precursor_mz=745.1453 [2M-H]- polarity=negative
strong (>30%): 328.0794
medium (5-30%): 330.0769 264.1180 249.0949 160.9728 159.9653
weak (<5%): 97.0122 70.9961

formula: C14H19N3O5S2
groups: carboxylic acid; methoxy; sulfonamide; thiophene; pyrazole
smiles: COCCn1nc(C)c(NS(=O)(=O)c2cc(C)c(C(=O)O)s2)c1C
name: 5-{[1-(2-methoxyethyl)-3,5-dimethyl-1H-pyrazol-4-yl]sulfamoyl}-3-methylthiophene-2-carboxylic acid
instrument: Bruker timsTOF Pro 2
collision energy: 60 eV
ccs: 254.5
